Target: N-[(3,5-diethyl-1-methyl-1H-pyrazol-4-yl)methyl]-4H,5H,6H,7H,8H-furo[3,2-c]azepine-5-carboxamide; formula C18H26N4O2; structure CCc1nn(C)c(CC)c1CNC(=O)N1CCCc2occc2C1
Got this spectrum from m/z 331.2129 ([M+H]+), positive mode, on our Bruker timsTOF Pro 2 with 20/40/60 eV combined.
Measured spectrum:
Intermediate | 123.092 137.108 136.087 164.071
Dominant | 151.124 139.123 194.129 331.214
